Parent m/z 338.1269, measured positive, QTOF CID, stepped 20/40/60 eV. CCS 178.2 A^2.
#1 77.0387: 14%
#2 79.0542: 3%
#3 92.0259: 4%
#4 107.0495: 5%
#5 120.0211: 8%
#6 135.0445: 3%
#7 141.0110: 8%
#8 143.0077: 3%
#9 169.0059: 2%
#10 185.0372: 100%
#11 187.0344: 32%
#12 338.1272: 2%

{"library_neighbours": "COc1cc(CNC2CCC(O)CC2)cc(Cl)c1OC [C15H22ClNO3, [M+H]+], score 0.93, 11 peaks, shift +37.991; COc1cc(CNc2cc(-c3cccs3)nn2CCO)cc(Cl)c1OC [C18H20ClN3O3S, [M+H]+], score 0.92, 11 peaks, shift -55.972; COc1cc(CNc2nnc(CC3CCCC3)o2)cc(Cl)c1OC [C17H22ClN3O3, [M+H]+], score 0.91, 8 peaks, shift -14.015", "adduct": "[M+H]+", "formula": "C16H20ClN3O3", "precursor_ion": "C16H21ClN3O3+", "smiles": "COc1cc(CN2CCC(c3nc(C)no3)C2)cc(Cl)c1OC"}
